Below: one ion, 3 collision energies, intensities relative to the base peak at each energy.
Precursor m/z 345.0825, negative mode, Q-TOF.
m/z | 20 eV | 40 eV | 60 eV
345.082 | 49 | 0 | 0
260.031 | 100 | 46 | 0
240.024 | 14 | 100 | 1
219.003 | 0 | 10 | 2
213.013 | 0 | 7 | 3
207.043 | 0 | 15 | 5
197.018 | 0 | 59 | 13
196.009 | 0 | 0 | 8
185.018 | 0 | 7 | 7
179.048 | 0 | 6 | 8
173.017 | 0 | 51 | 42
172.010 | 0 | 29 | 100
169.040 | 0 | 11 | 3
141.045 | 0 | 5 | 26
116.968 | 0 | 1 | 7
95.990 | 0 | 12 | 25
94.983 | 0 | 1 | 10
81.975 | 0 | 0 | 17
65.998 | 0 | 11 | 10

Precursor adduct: [M-H]-
Note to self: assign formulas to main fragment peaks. 260.031 C12H7FN3OS-; 240.024 C12H6N3OS-
Composition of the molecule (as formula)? C16H15FN4O2S
Structural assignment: CCCNC(=O)Cc1nc2c(-c3ccccc3F)nsc2c(=O)[nH]1
